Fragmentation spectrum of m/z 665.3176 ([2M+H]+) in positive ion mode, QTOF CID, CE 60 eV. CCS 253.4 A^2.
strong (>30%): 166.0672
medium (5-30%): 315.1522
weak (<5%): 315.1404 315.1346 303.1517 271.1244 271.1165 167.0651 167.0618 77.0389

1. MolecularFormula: C18H21FN2O3
2. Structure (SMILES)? c1cc(OCC)c(CO)cc1NC(=O)c1ccc(N(C)C)cc1F
